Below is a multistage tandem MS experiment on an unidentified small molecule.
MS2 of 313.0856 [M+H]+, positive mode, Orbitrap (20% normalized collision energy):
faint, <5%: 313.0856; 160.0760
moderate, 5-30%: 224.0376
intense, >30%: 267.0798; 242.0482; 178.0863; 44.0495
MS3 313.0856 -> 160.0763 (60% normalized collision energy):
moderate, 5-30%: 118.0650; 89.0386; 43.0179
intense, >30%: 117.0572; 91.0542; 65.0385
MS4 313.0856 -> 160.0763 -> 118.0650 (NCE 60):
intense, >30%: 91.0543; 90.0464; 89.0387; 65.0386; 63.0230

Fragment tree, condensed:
C13H17N2O5S+ -(C3H7NO4S)-> C10H10NO+ -(C2H2O)-> C8H8N+
Molecular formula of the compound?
C13H16N2O5S
Structure, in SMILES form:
CC(=O)N1CCc2ccc(S(=O)(=O)N(C)CC(=O)O)cc21
